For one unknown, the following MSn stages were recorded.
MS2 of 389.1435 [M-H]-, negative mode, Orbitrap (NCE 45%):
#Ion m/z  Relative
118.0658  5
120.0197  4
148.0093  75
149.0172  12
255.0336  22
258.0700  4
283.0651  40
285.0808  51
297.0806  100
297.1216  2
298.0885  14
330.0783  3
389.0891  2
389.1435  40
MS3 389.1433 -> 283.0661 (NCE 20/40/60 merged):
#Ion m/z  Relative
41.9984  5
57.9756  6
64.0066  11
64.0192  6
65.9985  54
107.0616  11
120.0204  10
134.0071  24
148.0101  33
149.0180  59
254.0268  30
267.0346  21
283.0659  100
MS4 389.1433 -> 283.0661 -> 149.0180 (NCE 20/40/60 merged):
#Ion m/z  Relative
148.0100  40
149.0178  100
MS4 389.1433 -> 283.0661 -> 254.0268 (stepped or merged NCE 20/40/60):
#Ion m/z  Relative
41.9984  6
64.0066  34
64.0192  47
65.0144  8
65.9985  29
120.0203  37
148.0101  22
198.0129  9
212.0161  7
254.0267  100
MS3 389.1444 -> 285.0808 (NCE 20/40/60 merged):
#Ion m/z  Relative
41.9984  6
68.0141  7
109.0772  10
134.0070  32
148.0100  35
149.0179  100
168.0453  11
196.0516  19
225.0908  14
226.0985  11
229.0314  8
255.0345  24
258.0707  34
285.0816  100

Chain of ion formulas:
C22H21N4OS- -(C8H10)-> C14H11N4OS- -(C2H5)-> C12H6N4OS-
C22H21N4OS- -(C8H8)-> C14H13N4OS-
Formula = C22H22N4OS
Smiles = c1ccccc1CCN=Cc1c(CCC)[nH]n(-c2nc3ccccc3s2)c1=O
